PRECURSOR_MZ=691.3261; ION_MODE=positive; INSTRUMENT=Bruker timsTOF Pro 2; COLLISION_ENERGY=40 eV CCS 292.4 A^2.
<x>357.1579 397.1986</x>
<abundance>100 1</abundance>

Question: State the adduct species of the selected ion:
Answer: [2M+Na]+
Question: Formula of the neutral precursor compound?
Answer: C21H22N2O2
